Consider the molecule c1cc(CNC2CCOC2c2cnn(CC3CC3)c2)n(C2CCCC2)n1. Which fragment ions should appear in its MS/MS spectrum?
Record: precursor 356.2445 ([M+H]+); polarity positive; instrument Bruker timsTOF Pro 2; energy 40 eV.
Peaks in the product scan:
81.045 612
135.092 632
136.089 467
148.088 754
166.098 726
171.113 717
177.127 538
178.134 442
189.123 850
199.098 634
234.161 999
253.145 627
